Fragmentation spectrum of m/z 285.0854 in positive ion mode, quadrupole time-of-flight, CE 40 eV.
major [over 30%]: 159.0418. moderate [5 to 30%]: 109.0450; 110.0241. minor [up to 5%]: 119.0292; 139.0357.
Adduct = [M+H]+
Neutral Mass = 284.0773
Precursor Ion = C13H12F3N2O2+
Fragments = 159.0418 C8H6F3+; 139.0357 C8H5F2+; 110.0241 C5H4NO2+; 109.0450 C7H6F+
Formula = C13H11F3N2O2
Rdbe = 8
Groups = amide; benzene ring; trifluoromethyl
Name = 2-methyl-N-{[4-(trifluoromethyl)phenyl]methyl}-1,3-oxazole-4-carboxamide
Smiles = Cc1nc(C(=O)NCc2ccc(C(F)(F)F)cc2)co1
